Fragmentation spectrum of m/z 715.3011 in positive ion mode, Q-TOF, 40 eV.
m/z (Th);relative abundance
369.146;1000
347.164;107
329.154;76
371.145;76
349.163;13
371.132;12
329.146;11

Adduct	[2M+Na]+
Formula	C15H26N2O5S
